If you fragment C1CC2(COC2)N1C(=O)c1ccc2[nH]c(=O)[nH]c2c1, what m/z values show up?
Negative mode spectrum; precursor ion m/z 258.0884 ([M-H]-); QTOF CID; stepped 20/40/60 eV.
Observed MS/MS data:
S (>30%): [258.089 [C13H12N3O3-]	132.034 [C7H4N2O-]	228.078 [C12H10N3O2-]]
M (5-30%): [158.037 [C8H4N3O-]	133.041 [C7H5N2O-]	188.047 [C9H6N3O2-]	200.047 [C10H6N3O2-]	159.056]
W (<5%): [145.041 [C8H5N2O-]	157.041	172.052 [C9H6N3O-]	183.056	230.057 [C11H8N3O3-]]
